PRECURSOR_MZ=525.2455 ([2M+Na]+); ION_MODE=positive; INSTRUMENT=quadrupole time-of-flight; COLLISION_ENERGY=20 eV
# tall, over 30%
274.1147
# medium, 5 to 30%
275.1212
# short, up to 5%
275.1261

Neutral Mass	251.1270
Formula	C12H17N3O3
